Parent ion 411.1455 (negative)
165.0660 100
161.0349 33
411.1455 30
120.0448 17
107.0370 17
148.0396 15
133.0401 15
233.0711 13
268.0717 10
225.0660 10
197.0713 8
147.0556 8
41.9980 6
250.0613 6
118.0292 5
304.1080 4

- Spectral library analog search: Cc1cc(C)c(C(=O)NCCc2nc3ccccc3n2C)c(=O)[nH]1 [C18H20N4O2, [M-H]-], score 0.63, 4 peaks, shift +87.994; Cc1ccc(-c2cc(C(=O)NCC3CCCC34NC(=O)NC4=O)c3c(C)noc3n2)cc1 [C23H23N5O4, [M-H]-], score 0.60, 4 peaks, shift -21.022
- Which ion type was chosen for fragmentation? [M-H]-
- Neutral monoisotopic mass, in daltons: 412.1535
- What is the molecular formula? C24H20N4O3
- What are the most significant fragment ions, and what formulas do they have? 165.0660 C8H9N2O2-; 161.0349 C8H5N2O2-; 120.0448 C7H6NO-
- What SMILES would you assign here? O=C(CN1C(=O)c2cccnc2Oc2ccccc21)NCCc1c[nH]c2ccccc12
- MS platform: Orbitrap ID-X
- Which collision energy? merged NCE 20/30/60
